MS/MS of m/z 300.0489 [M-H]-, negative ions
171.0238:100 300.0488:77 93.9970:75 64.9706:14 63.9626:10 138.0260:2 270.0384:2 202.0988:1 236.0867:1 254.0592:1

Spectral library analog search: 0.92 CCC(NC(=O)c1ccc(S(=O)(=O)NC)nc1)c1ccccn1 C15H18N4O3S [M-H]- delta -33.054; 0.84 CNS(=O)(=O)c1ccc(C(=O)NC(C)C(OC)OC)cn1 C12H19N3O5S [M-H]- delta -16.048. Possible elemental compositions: C8H16NO9P (-0.3 ppm), C11H15N3O3S2 (+2.3 ppm), C12H8FN7S (+5.3 ppm); 49 CHNOPSFCl formulas within 10 ppm. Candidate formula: C11H15N3O3S2. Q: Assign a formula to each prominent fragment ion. 171.0238 C6H7N2O2S-, 93.9970 CH4NO2S-, 64.9706 HO2S-, 63.9626 O2S-. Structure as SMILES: CNS(=O)(=O)c1ccc(C(=O)NCC2CSC2)cn1. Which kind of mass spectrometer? Bruker timsTOF Pro 2. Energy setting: stepped 20/40/60 eV. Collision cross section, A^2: 171.1.
